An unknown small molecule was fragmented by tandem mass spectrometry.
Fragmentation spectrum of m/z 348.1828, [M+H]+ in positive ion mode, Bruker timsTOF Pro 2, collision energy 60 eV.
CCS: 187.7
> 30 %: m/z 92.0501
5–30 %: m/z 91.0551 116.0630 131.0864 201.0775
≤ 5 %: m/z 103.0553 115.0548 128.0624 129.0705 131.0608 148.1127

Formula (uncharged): C20H21N5O. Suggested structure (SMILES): O=C(Nc1ccnn1Cc1ccccn1)N1CCC(c2ccccc2)C1.
